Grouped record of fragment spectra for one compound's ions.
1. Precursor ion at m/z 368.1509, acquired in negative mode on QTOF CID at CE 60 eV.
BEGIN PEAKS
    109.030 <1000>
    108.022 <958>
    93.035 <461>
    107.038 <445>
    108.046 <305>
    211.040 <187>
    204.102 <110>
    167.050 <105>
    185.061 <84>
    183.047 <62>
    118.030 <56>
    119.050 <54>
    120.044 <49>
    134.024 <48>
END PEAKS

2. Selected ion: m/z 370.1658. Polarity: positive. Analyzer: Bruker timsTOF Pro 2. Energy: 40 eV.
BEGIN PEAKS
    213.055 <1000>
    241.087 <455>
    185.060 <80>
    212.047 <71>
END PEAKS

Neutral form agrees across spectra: 369.1582 from 368.1509 as [M-H]-, 369.1585 from 370.1658 as [M+H]+.
{"formula": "C21H23NO5", "fragments": "from the [M+H]+ precursor, 241.087 C15H13O3+; 213.055 C13H9O3+; 185.060 C12H9O2+", "smiles": "CCOc1ccccc1Oc1ccccc1C(=O)N1CCC(C(=O)O)CC1"}
